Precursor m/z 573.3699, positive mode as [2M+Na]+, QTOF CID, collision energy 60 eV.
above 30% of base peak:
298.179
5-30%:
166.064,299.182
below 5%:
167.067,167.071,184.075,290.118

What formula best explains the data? C14H26FNO3
Label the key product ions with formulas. 298.179 C14H26FNNaO3+, 166.064 C7H10FNNaO+
What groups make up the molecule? amide; alcohol; pyrrolidine
Any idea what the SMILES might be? CCCC(O)(CCC)CC(=O)N1CC(F)CC1CO
Identify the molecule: 1-[(2S,4S)-4-fluoro-2-(hydroxymethyl)pyrrolidin-1-yl]-3-hydroxy-3-propylhexan-1-one
